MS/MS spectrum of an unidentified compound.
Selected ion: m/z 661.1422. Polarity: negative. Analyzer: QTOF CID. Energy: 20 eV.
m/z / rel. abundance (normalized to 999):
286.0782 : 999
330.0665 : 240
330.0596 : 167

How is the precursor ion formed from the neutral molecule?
[2M-H]-
From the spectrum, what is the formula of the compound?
C15H19Cl2NO3
Which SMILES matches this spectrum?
CCC1(O)CCN(C(C(=O)O)c2ccc(Cl)c(Cl)c2)CC1
